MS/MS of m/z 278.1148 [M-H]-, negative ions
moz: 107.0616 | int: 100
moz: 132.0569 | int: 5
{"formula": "C13H17N3O4", "smiles": "Cc1ncc(C(=O)N2CCOCC2CC(=O)O)c(C)n1", "instrument": "Bruker timsTOF Pro 2", "collision_energy": "60 eV", "ccs": "166.0"}
